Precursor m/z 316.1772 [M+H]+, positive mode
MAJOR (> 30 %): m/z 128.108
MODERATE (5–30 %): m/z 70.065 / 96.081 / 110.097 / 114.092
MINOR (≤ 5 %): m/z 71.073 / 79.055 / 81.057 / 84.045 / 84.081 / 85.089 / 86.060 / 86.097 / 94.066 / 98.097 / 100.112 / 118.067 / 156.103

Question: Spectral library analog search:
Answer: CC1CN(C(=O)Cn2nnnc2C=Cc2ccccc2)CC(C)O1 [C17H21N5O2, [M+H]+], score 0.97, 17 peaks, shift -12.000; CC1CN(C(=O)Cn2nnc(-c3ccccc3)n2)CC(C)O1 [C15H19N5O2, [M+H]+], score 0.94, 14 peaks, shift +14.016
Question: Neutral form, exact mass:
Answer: 315.1695
Question: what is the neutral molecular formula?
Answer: C16H21N5O2
Question: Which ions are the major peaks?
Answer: 128.108 C7H14NO+; 114.092 C6H12NO+; 110.097 C7H12N+; 96.081 C6H10N+; 70.065 C4H8N+
Question: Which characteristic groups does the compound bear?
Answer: amide; benzene ring; morpholine
Question: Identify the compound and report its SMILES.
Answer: Cc1ccc(-c2nnn(CC(=O)N3CC(C)OC(C)C3)n2)cc1
Question: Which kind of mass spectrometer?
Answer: Bruker timsTOF Pro 2
Question: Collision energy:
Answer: 40 eV
Question: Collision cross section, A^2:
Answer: 183.9
